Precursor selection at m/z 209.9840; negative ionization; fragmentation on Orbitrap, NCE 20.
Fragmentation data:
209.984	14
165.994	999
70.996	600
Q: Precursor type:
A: [M-H]-
Q: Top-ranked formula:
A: C6H4F3NO2S
Q: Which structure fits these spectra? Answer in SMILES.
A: Cc1nc(C(F)(F)F)sc1C(=O)O
